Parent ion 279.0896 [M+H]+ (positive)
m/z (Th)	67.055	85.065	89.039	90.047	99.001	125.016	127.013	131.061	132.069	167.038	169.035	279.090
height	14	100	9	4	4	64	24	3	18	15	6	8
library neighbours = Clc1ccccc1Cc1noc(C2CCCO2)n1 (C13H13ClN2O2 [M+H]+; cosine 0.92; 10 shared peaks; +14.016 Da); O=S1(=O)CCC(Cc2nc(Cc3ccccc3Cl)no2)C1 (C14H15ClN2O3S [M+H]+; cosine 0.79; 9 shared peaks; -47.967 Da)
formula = C14H15ClN2O2
precursor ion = C14H16ClN2O2+
fragments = 132.069 C8H8N2+, 125.016 C7H6Cl+, 85.065 C5H9O+
smiles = n1oc(C2CCC(C)O2)nc1Cc1ccc(Cl)cc1
instrument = Bruker timsTOF Pro 2
collision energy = stepped 20/40/60 eV
ccs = 160.0
